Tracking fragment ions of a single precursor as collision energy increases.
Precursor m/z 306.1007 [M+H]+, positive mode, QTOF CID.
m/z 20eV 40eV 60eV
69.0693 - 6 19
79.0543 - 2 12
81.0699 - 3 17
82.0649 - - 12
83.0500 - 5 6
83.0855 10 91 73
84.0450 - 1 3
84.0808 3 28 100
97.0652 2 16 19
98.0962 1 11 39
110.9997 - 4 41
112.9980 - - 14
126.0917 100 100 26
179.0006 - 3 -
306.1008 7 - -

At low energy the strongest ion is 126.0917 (C7H12NO+), but at high energy 84.0808 (C5H10N+) outgrows it.
1. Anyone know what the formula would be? C15H16ClN3O2
2. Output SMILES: CC1CCN(C(=O)c2nc(-c3cccc(Cl)c3)no2)CC1
